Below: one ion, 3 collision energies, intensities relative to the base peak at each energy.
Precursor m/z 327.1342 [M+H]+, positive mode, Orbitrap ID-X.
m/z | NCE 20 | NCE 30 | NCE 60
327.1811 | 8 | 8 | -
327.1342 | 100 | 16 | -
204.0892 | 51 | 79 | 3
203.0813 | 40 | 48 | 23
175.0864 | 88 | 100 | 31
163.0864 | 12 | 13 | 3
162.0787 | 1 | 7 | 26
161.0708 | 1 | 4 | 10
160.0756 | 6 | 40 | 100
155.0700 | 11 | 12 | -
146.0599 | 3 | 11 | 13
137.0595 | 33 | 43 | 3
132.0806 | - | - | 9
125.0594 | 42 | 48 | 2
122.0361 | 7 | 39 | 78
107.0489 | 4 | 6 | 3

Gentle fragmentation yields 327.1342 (C18H19N2O4+) as the main ion, while stronger fragmentation makes 160.0756 (C10H10NO+) the main ion.
Q: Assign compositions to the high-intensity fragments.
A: 204.0892 C11H12N2O2+, 203.0813 C11H11N2O2+, 175.0864 C10H11N2O+, 163.0864 C9H11N2O+, 162.0787 C9H10N2O+, 160.0756 C10H10NO+, 146.0599 C9H8NO+, 137.0595 C8H9O2+
Q: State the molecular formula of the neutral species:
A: C18H18N2O4
Q: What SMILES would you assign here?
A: COc1ccccc1OCC(=O)Nc1ccc2c(c1)CC(=O)N2C
